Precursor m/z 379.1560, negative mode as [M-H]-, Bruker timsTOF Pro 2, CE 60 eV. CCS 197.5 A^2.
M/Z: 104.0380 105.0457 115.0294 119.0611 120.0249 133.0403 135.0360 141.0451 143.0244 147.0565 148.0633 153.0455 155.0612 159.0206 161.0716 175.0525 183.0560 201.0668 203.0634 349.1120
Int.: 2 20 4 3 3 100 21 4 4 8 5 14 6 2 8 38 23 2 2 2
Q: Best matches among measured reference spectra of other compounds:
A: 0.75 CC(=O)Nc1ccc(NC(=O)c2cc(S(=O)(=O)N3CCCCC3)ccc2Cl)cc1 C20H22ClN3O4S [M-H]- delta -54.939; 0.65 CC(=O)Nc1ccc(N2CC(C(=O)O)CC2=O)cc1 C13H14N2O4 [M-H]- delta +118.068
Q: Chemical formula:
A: C21H21FN4O2
Q: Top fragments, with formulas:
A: 183.0560 C11H7N2O-; 175.0525 C9H7N2O2-; 135.0360 C7H4FN2-
Q: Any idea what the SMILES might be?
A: C1(C(=O)N(C)c2ccc(NC(C)=O)cc2)CCN(c2ccc(C#N)cc2F)C1
